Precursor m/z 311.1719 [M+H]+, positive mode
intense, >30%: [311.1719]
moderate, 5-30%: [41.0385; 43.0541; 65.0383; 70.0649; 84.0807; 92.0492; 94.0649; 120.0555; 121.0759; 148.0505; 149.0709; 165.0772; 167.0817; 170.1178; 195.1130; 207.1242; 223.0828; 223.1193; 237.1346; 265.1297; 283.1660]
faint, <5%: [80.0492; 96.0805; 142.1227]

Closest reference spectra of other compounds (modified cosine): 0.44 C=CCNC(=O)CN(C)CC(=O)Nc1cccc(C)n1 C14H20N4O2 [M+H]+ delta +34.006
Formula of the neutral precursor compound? C14H22N4O4
Main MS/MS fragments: 237.1346 C11H17N4O2+; 223.1193 C10H15N4O2+; 92.0492 C6H6N+
Identify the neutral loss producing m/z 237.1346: C3H6O2
SMILES: c1(C(=O)OCC)n[nH]nc1C1CCCN1C(=O)COCCC
Instrument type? Orbitrap ID-X
CE: stepped or merged NCE 15/20/60
